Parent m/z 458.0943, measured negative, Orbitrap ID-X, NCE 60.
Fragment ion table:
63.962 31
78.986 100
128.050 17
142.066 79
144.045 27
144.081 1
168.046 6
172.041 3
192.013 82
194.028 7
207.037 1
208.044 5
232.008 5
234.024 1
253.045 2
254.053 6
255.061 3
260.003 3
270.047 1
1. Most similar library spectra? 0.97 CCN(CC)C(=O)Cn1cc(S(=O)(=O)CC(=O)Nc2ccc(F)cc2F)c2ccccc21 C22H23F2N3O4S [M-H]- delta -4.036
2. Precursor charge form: [M-H]-
3. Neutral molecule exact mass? 459.1020
4. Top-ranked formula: C22H22ClN3O4S
5. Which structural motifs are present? amide; sulfone; benzene ring; indole; pyrrolidine; aryl chloride
6. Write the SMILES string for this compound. O=C(CS(=O)(=O)c1cn(CC(=O)N2CCCC2)c2ccccc12)Nc1cccc(Cl)c1
